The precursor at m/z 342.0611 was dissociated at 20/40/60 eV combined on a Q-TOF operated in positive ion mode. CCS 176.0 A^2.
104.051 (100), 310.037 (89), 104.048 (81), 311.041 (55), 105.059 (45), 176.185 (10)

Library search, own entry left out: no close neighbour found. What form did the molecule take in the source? [M+H]+. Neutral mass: 341.0533. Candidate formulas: C10H11N7O5S (-1.2 ppm), C15H13F2NO4S (+1.4 ppm), C21H11NO2S (+8.1 ppm), C10H11F4N5O2S (-9.2 ppm), C12H9F2N5O5 (-9.8 ppm); 98 CHNOPSFCl formulas within 10 ppm. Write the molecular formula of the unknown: C15H13F2NO4S. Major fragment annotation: 311.041 C14H11F2NO3S+, 310.037 C14H10F2NO3S+, 104.048 C7H6N+. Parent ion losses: CH4O (methanol) to 310.037. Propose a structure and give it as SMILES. c1c(C(=O)OC)ccc(C)c1NS(=O)(=O)c1ccc(F)cc1F.
